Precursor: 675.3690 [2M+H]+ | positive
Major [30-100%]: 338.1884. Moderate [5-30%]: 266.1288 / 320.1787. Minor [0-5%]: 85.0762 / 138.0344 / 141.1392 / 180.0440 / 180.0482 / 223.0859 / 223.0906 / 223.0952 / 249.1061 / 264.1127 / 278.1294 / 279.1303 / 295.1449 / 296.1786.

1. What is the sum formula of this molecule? C17H24FN3O3
2. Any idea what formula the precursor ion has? C34H49F2N6O6+
3. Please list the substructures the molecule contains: amide, alcohol, tertiary amine, benzene ring, piperazine, aryl fluoride
4. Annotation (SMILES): CCC(CO)N1CCN(C(=O)c2cc(NC(C)=O)ccc2F)CC1
5. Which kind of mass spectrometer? Bruker timsTOF Pro 2
6. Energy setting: stepped 20/40/60 eV
7. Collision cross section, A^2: 258.9
